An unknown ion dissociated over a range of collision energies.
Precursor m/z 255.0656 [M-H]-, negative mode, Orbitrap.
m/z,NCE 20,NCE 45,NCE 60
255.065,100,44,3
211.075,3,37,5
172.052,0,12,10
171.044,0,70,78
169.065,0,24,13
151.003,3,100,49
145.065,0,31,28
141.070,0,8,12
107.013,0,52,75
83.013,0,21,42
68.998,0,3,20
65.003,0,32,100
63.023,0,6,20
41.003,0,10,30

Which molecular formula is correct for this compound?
C15H12O4
Compound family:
Linear 1,3-diarylpropanoids
Assigned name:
Pinocembrin chalcone
Output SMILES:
c1c(O)cc(O)c(C(=O)C=Cc2ccccc2)c1O
Where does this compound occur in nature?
Populus szechuanica, Populus laurifolia and others
